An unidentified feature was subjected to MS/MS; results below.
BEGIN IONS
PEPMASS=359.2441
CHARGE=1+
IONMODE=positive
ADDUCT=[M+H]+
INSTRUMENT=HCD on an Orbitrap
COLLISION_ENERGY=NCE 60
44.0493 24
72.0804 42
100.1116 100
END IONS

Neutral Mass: 358.2369
Precursor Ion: C20H31N4O2+
Fragments: 100.1116 C6H14N+; 72.0804 C4H10N+; 44.0493 C2H6N+
Formula: C20H30N4O2
Rdbe: 8
Groups: amide; tertiary amine; benzene ring; imidazole
Name: Pracinostat
Smiles: CCCCc1nc2cc(C=CC(=O)NO)ccc2n1CCN(CC)CC
